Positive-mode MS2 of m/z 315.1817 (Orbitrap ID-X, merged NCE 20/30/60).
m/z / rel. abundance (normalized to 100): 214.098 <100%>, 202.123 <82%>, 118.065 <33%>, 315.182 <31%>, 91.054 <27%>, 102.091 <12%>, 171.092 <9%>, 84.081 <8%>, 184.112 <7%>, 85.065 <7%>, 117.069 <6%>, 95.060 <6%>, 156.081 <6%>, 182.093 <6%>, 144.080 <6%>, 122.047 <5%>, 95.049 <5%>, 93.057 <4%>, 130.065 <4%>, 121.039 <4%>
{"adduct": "[M+H]+", "formula": "C17H22N4O2", "smiles": "Cc1nn(-c2ccccc2)c(C)c1NC(=O)NCC1CCCO1"}
